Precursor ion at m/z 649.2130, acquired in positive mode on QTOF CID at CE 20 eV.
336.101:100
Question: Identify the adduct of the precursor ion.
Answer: [2M+Na]+
Question: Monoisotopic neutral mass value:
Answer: 313.1114
Question: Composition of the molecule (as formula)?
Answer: C18H16FNO3
